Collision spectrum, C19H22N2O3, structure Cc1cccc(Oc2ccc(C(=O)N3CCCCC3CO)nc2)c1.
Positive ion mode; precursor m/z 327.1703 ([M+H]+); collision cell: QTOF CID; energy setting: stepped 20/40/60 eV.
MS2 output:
91.054 [5] (C7H7+);
98.097 [100] (C6H12N+);
115.054 [4];
116.050 [5];
127.055 [7];
128.062 [16];
129.070 [35];
140.050 [5] (C10H6N+);
141.057 [8] (C10H7N+);
154.065 [5] (C11H8N+);
156.081 [10] (C11H10N+);
169.053 [13] (C11H7NO+);
184.076 [65] (C12H10NO+);
212.071 [8] (C13H10NO2+);
309.160 [81] (C19H21N2O2+);
327.171 [7] (C19H23N2O3+)
CCS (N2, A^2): 184.1
